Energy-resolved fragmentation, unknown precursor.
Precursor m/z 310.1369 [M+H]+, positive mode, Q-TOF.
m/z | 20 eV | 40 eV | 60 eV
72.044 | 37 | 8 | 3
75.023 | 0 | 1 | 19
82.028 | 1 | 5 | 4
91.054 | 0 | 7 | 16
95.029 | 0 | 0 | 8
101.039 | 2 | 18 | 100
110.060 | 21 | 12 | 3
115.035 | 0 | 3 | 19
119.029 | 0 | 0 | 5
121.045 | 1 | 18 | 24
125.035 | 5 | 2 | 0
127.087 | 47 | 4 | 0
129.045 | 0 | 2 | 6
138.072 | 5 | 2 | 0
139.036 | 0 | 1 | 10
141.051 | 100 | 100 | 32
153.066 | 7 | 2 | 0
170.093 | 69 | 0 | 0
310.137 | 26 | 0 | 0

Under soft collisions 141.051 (C8H7F2+) leads; under hard collisions 101.039 (C8H5+) leads.
formula: C15H17F2N3O2
smiles: CCc1cc(CNC(=O)NC(C)c2ccc(F)c(F)c2)on1
